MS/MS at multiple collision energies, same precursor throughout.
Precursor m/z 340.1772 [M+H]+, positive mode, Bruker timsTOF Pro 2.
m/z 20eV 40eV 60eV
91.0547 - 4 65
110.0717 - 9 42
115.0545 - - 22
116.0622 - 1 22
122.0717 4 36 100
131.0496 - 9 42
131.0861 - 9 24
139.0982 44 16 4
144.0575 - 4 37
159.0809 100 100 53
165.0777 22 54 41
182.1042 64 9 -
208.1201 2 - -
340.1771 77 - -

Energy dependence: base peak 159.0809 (C11H11O+) at low CE -> 122.0717 (C6H8N3+) at high CE.
FORMULA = C18H21N5O2
SMILES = Cc1c(C(C)NC(=O)NCc2nnc3n2CCC3)oc2ccccc12
